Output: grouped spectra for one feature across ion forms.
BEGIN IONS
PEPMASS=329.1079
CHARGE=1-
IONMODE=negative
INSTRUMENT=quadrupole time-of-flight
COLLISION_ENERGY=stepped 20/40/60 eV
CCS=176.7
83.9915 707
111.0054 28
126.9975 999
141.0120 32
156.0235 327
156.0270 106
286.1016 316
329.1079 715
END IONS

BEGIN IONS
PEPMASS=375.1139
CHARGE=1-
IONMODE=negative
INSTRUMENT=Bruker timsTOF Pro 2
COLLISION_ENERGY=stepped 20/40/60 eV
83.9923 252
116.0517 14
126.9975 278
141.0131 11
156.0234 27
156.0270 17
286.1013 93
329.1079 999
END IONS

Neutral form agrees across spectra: 330.1152 from 329.1079 as [M-H]-, 330.1157 from 375.1139 as [M+HCOO]-.
What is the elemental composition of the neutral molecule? C16H18N4O2S
Annotated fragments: from the [M-H]- precursor, 286.1016 C15H16N3OS-; 156.0235 C5H6N3OS-; 141.0120 C5H5N2OS-; 126.9975 C4H3N2OS-; 83.9915 C3H2NS-
Please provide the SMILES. NC(=O)c1csc(CNC(=O)NC2CCCc3ccccc32)n1
